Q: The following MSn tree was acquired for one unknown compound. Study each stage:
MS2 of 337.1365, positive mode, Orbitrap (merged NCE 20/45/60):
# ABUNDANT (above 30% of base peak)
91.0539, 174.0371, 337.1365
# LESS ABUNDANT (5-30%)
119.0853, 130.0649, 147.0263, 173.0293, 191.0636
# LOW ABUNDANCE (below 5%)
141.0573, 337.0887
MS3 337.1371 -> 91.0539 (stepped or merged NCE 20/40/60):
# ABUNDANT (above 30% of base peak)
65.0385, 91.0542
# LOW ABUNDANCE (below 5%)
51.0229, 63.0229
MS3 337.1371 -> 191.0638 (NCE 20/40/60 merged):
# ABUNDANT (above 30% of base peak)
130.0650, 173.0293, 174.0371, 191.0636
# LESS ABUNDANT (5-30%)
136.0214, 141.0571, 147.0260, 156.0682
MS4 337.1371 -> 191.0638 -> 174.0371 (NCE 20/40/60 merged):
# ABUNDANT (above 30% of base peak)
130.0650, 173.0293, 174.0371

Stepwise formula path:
C20H21N2OS+ -(C13H14N2OS)-> C7H7+
C20H21N2OS+ -(C10H10O)-> C10H11N2S+ -(H3N)-> C10H8NS+
By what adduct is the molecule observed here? [M+H]+
Formula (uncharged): C20H20N2OS
2D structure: CCC(C(=O)NCc1cccnc1-c1ccsc1)c1ccccc1
